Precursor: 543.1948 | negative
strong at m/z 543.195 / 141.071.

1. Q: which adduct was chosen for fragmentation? [M+Cl]-
2. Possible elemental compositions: C24H34F2N6S2 (-0.1 ppm), C19H26F6N10 (+1.6 ppm), C17H32N8O10 (+2.5 ppm), C27H34F2O7 (-3.7 ppm), C24H37N4O4PS (-3.8 ppm); 148 CHNOPSFCl formulas within 5 ppm
3. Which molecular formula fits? C27H34F2O7
4. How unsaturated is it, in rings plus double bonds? 10
5. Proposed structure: C12=CC(=O)C=CC1(C)C1(F)C(O)CC3(C)C(CCC3(OC(=O)CCC)C(=O)COC(C)=O)C1CC2F
6. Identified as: difluprednate
7. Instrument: Orbitrap ID-X, MSn scans merged into one pseudo-MS2
8. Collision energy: NCE 20/30/40/60 merged
